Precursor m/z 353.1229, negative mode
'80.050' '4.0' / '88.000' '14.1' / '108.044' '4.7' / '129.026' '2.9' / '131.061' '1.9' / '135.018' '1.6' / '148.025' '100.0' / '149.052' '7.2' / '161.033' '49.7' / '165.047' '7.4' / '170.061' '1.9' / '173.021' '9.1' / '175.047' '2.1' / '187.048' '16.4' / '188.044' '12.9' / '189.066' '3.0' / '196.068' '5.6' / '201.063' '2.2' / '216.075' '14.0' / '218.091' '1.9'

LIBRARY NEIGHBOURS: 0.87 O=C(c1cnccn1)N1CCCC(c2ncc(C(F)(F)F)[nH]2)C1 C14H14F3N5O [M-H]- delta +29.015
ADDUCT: [M-H]-
NEUTRAL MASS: 354.1304
FORMULA: C16H17F3N4O2
FRAGMENTS: 216.075 C9H9F3N3-, 188.044 C7H5F3N3-, 187.048 C8H6F3N2-, 161.033 C6H4F3N2-, 148.025 C5H3F3N2-
GROUPS: amide; pyridine; piperidine; imidazole; trifluoromethyl
SMILES: Cn1ccc(C(=O)N2CCCC(c3ncc(C(F)(F)F)[nH]3)C2)cc1=O
INSTRUMENT: Bruker timsTOF Pro 2
COLLISION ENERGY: 60 eV
CCS: 199.6
